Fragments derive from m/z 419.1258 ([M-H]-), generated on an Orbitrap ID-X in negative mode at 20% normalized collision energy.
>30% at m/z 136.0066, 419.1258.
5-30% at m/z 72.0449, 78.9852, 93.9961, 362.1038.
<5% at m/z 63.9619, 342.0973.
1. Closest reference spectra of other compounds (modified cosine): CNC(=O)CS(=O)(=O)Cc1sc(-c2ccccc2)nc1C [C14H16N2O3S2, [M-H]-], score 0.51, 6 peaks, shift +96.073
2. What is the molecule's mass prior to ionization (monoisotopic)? 420.1331
3. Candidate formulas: C18H23F3N2O4S (0.0 ppm), C10H26Cl2N10O2S (-1.7 ppm), C14H22FN6O6P (+2.0 ppm), C14H30FN2O5PS2 (+3.1 ppm), C16H29Cl2F2N2O2P (+4.5 ppm); 111 CHNOPSFCl formulas within 5 ppm
4. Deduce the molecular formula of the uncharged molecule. C18H23F3N2O4S
5. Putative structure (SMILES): O=C(CS(=O)(=O)C1CCN(C(=O)CCc2ccc(C(F)(F)F)cc2)CC1)NC
